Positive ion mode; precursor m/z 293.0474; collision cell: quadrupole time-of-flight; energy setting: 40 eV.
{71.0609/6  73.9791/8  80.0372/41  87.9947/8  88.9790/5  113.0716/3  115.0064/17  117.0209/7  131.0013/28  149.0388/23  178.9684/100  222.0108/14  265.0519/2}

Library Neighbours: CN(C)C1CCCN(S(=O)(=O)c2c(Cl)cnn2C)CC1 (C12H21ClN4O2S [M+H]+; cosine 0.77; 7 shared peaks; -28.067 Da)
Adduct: [M+H]+
Neutral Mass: 292.0397
Candidate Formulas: C9H13ClN4O3S (+1.5 ppm), C11H14Cl2F4 (-2.6 ppm), C10H6ClFN8 (+4.5 ppm), C11H13FO6S (-5.4 ppm); 62 CHNOPSFCl formulas within 10 ppm
Formula: C9H13ClN4O3S
Smiles: CC1C(=O)NCCN1S(=O)(=O)c1c(Cl)cnn1C
